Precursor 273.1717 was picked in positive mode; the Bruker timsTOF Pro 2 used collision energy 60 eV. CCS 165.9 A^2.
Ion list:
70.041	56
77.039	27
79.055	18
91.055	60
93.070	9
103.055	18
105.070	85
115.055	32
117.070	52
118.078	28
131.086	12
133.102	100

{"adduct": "[M+H]+", "neutral_mass": "272.1637", "diagnostic_ions": "91.055 = benzyl/tropylium, 77.039 = phenyl", "formula": "C15H20N4O", "rdbe": "8", "smiles": "Cc1cc(C)c(CC(=O)N(C)Cc2nnc[nH]2)c(C)c1", "name": "N-methyl-N-[(4H-1,2,4-triazol-3-yl)methyl]-2-(2,4,6-trimethylphenyl)acetamide"}
